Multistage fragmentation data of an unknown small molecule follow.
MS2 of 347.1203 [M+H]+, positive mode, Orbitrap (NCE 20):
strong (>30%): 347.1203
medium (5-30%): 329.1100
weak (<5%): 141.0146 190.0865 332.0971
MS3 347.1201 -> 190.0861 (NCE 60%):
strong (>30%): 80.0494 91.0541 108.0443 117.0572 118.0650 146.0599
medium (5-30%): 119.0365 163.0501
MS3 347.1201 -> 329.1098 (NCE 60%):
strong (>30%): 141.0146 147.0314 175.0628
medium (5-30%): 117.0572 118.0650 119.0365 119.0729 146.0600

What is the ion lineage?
C18H17F2N2O3+ -(C7H5F2NO)-> C11H12NO2+
C18H17F2N2O3+ -(H2O)-> C18H15F2N2O2+
Q: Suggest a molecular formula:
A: C18H16F2N2O3
Q: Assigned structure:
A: COc1ccc(NC(=O)c2c(F)cccc2F)cc1N1CCCC1=O
